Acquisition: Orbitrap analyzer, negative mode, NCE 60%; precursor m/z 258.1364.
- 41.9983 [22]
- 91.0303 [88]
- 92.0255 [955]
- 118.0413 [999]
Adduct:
[M-H]-
Write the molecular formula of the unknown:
C13H17N5O
Can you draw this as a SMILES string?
CC1NCCCC1NC(=O)c1cnc2nccn2c1
